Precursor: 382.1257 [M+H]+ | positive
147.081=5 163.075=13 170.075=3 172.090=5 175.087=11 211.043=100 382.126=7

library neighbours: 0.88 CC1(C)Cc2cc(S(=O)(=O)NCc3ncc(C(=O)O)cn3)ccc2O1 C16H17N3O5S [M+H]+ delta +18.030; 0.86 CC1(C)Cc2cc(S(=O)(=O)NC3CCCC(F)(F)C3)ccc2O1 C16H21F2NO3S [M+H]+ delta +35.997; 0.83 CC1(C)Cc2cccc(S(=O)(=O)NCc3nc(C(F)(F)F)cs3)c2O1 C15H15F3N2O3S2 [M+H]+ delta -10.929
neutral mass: 381.1181
formula: C17H23N3O3S2
smiles: CC1(C)Cc2cc(S(=O)(=O)NCc3nnc(C(C)(C)C)s3)ccc2O1
instrument: Orbitrap ID-X
collision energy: NCE 30
